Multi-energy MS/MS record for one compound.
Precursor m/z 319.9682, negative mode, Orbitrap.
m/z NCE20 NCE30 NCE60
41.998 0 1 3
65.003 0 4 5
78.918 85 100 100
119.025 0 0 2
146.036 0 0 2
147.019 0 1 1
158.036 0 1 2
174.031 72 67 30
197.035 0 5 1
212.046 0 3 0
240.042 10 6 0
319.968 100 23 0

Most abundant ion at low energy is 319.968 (C12H7BrN3O3-); at high energy it is 78.918 (Br-).
Question: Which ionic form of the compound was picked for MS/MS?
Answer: [M-H]-
Question: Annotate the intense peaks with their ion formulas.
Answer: 174.031 C8H4N3O2-, 78.918 Br-
Question: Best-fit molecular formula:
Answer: C12H8BrN3O3
Question: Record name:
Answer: 5-bromo-N-(2-oxo-1,3-dihydrobenzimidazol-5-yl)furan-2-carboxamide
Question: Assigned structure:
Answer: O=C(Nc1ccc2[nH]c(=O)[nH]c2c1)c1ccc(Br)o1
